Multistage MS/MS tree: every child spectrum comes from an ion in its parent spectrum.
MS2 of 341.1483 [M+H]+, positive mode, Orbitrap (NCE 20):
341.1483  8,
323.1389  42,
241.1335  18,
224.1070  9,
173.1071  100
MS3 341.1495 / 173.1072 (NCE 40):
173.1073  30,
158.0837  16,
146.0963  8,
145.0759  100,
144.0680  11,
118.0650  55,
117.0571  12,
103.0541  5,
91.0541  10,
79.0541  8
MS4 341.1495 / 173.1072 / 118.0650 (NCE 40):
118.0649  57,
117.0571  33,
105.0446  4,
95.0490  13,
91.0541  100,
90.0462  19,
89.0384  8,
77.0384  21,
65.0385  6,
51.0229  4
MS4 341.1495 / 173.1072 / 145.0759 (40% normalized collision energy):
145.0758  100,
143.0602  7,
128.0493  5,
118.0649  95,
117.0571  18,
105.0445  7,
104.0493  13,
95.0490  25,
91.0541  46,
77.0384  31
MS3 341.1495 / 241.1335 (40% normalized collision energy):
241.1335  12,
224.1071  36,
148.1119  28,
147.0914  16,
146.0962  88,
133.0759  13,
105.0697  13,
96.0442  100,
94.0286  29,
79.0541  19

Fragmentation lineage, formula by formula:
C19H21N2O4+, minus C8H8O4 gives C11H13N2+, minus C3H5N gives C8H8N+
C19H21N2O4+, minus C8H8O4 gives C11H13N2+, minus C2H4 gives C9H9N2+
C19H21N2O4+, minus C4H4O3 gives C15H17N2O+
1. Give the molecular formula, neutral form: C19H20N2O4
2. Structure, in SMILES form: CCc1ccc(C2CC(c3ccco3)=NN2C(=O)CCC(=O)O)cc1
